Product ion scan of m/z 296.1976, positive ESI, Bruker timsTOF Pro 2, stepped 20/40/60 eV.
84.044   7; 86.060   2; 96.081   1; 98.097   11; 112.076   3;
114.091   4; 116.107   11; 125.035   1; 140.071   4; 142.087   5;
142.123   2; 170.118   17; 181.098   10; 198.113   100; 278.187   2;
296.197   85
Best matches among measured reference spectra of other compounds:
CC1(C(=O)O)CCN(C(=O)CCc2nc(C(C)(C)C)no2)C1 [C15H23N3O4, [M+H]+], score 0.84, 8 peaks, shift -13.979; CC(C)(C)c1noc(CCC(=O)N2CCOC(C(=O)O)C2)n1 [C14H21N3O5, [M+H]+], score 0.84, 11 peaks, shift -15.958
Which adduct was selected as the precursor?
[M+H]+
Predicted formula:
C15H25N3O3
Q: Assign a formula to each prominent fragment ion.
181.098 C9H13N2O2+; 170.118 C9H16NO2+; 142.087 C7H12NO2+; 140.071 C7H10NO2+; 116.107 C6H14NO+; 114.091 C6H12NO+; 98.097 C6H12N+; 84.044 C4H6NO+
Which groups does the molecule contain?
amide, morpholine
Elucidated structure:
CC1CN(C(=O)CCc2nc(C(C)(C)C)no2)CC(C)O1
